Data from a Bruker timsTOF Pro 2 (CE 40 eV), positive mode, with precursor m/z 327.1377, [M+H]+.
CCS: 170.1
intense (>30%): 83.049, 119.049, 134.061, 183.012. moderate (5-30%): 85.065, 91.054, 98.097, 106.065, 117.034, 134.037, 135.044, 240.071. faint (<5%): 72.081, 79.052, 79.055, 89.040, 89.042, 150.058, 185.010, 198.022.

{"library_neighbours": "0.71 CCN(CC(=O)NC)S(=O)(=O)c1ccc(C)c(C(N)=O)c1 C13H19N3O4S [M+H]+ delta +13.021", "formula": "C15H22N2O4S", "smiles": "CCN(CC1CCOC1)S(=O)(=O)c1ccc(C)c(C(N)=O)c1"}
